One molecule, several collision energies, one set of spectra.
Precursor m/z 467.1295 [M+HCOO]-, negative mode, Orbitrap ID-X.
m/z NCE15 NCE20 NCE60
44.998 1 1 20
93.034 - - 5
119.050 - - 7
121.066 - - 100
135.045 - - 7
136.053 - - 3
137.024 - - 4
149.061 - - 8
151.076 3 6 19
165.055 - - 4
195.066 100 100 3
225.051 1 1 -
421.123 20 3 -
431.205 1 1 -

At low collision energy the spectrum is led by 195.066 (C10H11O4-); at high energy, 121.066 (C8H9O-) takes over.
Formula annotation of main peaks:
421.123 C19H21N2O9-; 195.066 C10H11O4-; 151.076 C9H11O2-; 121.066 C8H9O-; 44.998 CHO2-
Write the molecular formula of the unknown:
C19H22N2O9
Molecule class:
Nucleosides, nucleotides, and analogues / Pyrimidine nucleosides
How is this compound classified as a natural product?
Carbohydrates; Nucleosides
Candidate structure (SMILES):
COc1cc(C)c(C(=O)OC2C(O)C(CO)OC2n2ccc(=O)[nH]c2=O)c(OC)c1
Name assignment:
kipukasin E
